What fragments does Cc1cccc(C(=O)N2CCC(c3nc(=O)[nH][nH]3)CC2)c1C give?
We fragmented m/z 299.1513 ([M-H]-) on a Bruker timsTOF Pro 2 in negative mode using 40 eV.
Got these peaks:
W [below 5%]: 92.047 / 130.065 [C9H8N-]
M [5-30%]: 95.062 / 107.061
S [above 30% of base peak]: 138.067 [C6H8N3O-] / 148.077 [C9H10NO-] / 150.066 [C7H8N3O-] / 299.150 [C16H19N4O2-]
Ion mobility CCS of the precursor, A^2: 191.8
